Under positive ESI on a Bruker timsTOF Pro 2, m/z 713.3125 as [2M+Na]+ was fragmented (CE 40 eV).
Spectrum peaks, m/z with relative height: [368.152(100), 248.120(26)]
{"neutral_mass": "345.1623", "formula": "C17H23N5OS", "smiles": "Cc1ncsc1CN(C)CC1CCN(C(=O)Nc2cccnc2)C1"}
